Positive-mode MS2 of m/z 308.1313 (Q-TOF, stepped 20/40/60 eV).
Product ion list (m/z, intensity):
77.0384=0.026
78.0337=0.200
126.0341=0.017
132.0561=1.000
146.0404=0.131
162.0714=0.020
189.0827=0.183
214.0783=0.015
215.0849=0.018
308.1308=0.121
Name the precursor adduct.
[M+H]+
Formula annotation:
C17H14FN5
Putative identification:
7-fluoro-N-methyl-N-({[1,2,4]triazolo[4,3-a]pyridin-3-yl}methyl)quinolin-2-amine
Structure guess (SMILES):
c1cccn2c(CN(C)c3ccc4ccc(F)cc4n3)nnc12
